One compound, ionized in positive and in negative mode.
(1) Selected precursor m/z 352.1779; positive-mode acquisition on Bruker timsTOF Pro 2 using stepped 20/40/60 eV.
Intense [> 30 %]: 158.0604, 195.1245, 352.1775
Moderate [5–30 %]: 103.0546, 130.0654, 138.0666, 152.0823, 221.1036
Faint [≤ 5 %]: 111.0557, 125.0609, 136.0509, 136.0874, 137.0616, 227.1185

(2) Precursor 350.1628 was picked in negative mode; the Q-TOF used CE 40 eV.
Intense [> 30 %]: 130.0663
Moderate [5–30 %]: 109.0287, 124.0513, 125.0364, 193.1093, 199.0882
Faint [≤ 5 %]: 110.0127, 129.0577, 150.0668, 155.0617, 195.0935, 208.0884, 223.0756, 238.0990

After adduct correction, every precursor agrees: 351.1706 from 352.1779 as [M+H]+; 351.1701 from 350.1628 as [M-H]-.
Q: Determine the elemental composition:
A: C19H21N5O2
Q: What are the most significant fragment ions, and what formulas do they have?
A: from the [M-H]- precursor, 199.0882 C12H11N2O-, 193.1093 C9H13N4O-, 130.0663 C9H8N-, 124.0513 C5H6N3O-
Q: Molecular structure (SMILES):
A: COc1cc(N2CCN(C(=O)c3cc4ccc(C)cc4[nH]3)CC2)ncn1
